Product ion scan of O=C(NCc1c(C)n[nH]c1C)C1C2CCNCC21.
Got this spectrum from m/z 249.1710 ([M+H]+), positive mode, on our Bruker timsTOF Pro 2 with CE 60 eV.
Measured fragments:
medium [5 to 30%]: 97.075 80.050 77.040 70.066
large [over 30%]: 109.076 68.050
